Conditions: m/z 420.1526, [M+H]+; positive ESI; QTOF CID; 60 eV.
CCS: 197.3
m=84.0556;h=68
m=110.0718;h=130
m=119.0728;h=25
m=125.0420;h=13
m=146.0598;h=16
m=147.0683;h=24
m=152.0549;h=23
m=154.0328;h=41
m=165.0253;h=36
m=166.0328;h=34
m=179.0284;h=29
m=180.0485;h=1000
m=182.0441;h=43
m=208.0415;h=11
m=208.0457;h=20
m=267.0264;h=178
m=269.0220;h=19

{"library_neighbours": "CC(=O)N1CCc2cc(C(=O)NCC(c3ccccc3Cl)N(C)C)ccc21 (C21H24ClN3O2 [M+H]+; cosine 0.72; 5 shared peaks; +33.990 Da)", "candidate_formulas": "C19H25N5O2S2 (+0.9 ppm), C16H21ClF3N7O (+1.2 ppm), C16H32ClFNO4PS (-2.1 ppm), C18H26FNO7S (+9.4 ppm); 162 CHNOPSFCl formulas within 10 ppm", "formula": "C19H25N5O2S2", "fragments": "110.0718 C5H8N3+; 84.0556 C3H6N3+", "rdbe": "10", "smiles": "CCn1c(SC(C)C(=O)Nc2ccnn2C(C)C)nc2sc(C)c(C)c2c1=O"}
